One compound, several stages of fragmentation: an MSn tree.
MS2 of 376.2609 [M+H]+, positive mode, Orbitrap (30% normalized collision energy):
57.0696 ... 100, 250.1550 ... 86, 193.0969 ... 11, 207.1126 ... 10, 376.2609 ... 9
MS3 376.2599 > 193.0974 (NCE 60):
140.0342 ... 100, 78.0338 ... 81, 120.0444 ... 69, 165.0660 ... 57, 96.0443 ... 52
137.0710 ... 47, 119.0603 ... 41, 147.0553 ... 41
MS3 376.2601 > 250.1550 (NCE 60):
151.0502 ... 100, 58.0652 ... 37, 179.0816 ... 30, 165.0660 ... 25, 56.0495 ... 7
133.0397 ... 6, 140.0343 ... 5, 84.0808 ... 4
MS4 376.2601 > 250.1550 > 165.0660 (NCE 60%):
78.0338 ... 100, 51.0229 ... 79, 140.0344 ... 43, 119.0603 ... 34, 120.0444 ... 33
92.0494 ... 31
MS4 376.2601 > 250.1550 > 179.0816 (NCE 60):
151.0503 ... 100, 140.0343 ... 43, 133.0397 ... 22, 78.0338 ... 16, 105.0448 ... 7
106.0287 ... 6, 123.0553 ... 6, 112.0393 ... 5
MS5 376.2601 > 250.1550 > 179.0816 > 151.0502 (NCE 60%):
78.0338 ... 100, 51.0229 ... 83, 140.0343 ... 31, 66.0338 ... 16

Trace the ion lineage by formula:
C21H34N3O3+ -(C11H21NO)-> C10H13N2O2+
C21H34N3O3+ -(C8H14O)-> C13H20N3O2+ -(C5H11N)-> C8H9N2O2+
C21H34N3O3+ -(C8H14O)-> C13H20N3O2+ -(C4H9N)-> C9H11N2O2+ -(C2H4)-> C7H7N2O2+
Based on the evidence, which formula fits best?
C21H33N3O3
SMILES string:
CCOC(=O)c1ccc(N2CCCN(C(=O)C(C)C(CC)CC)CC2)nc1
